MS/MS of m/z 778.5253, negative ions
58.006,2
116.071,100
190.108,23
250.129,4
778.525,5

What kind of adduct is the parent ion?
[M+HCOO]-
Elemental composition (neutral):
C41H71N3O8
Annotate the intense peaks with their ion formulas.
190.108 C8H16NO4-, 116.071 C5H10NO2-
What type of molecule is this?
Organic oxygen compounds / Organooxygen compounds
In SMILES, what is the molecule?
C1(CC)OC(=O)CC(O)C(C)C(OC2OC(C)C(O)C(N(C)C)C2O)C(CCN2CCCCC2)CC(C)C(=O)C=CC(C)=CC1CN1CCCCC1
Compound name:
Tildipirosin
MS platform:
Orbitrap ID-X
Which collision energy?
NCE 15/20/60 merged
